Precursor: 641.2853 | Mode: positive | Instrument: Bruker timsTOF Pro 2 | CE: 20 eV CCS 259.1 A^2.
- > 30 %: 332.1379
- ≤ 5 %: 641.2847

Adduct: [2M+Na]+
Molecular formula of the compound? C18H19N3O2
